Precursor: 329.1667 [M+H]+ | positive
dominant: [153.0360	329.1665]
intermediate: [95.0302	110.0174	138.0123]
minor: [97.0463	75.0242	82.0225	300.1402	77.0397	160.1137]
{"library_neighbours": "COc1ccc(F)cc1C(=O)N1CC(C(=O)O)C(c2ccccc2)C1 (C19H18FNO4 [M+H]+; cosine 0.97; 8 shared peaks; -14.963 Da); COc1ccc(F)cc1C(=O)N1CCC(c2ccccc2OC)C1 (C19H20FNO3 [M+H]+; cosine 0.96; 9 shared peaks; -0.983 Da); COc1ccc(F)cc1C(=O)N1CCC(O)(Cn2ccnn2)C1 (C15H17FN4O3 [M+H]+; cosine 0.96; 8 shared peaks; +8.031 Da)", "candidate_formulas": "C21H25ClO (+0.1 ppm), C13H27Cl2FN4 (-0.8 ppm), C16H22F2N2O3 (-1.3 ppm), C19H21FN2O2 (+2.2 ppm), C11H25FN4O4S (+4.2 ppm); 42 CHNOPSFCl formulas within 10 ppm", "formula": "C19H21FN2O2", "fragments": "153.0360 C8H6FO2+, 110.0174 C6H3FO+, 95.0302 C6H4F+", "smiles": "COc1ccc(F)cc1C(=O)N1CC(CN)C(c2ccccc2)C1", "instrument": "Bruker timsTOF Pro 2", "collision_energy": "stepped 20/40/60 eV", "ccs": "178.6"}
